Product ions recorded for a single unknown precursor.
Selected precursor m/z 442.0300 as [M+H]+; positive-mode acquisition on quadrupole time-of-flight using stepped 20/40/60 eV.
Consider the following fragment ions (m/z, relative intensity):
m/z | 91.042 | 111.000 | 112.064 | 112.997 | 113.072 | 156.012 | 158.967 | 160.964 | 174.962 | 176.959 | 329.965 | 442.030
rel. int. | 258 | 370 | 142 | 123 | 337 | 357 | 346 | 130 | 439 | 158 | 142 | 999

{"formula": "C17H16ClN3O5S2", "groups": "aniline nitrogen, sulfonamide, benzene ring, aryl chloride", "smiles": "Cc1noc(NS(=O)(=O)c2ccc(NS(=O)(=O)c3ccc(Cl)cc3)cc2)c1C", "name": "4-(4-chlorobenzenesulfonamido)-N-(3,4-dimethyl-1,2-oxazol-5-yl)benzene-1-sulfonamide"}
